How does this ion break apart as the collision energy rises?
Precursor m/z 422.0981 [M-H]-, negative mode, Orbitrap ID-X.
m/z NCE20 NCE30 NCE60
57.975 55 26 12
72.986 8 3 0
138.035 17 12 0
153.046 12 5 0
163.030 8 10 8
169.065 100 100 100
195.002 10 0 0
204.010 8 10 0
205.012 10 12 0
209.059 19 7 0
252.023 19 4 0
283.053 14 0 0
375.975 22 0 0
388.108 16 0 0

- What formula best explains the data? C22H18FN3O3S
- What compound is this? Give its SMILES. O=C(COc1ccccc1-c1ccccc1)NNC(=S)NC(=O)c1ccc(F)cc1
